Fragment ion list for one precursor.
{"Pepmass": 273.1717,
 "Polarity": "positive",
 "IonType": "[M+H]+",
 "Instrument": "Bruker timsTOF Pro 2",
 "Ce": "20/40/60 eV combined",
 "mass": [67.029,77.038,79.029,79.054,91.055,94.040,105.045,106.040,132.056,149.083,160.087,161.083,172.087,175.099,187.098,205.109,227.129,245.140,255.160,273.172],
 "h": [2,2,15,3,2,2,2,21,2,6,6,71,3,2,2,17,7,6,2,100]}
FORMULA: C15H20N4O
SMILES: C1CCC12CC(O)CCN2c1cc(C#N)nc(CC)n1
NAME: 2-ethyl-6-{8-hydroxy-5-azaspiro[3.5]nonan-5-yl}pyrimidine-4-carbonitrile
